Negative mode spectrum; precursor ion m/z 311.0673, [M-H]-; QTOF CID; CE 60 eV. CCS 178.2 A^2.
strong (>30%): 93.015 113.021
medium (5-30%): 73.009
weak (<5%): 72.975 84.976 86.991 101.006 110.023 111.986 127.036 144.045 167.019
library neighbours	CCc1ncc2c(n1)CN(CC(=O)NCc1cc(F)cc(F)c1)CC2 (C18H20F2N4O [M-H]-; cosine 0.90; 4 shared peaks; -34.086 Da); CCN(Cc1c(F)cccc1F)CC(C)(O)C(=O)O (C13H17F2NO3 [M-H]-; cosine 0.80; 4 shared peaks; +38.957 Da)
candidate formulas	C14H14F2N2O2S (+0.5 ppm), C14H17O6P (-5.4 ppm), C9H17N2O8P (+7.4 ppm), C16H12F4O2 (-8.9 ppm), C12H18ClFO6 (-9.7 ppm); 72 CHNOPSFCl formulas within 10 ppm
formula	C14H14F2N2O2S
fragments	113.021 C6H3F2-; 93.015 C6H2F-; 84.976 C3HOS-
groups	amide, thioether, benzene ring, aryl fluoride
smiles	Cc1nocc1CSCC(=O)NCc1cc(F)cc(F)c1
name	N-[(3,5-difluorophenyl)methyl]-2-{[(3-methyl-1,2-oxazol-4-yl)methyl]sulfanyl}acetamide
